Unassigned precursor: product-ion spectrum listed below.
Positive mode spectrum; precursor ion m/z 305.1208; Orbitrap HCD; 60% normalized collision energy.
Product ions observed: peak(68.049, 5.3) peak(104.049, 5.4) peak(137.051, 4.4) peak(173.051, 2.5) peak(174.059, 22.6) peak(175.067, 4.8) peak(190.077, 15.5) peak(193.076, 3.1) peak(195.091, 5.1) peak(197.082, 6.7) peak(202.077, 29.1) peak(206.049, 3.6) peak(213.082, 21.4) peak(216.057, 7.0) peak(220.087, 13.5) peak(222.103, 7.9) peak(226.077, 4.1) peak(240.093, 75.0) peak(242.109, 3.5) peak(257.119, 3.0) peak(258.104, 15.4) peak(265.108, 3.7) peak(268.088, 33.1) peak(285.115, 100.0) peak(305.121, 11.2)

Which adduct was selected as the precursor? [M+H]+. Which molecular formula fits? C15H14F2N4O. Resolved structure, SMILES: c1ccccc1-c1ncnc(N2CCC(F)(C(N)=O)C2)c1F.
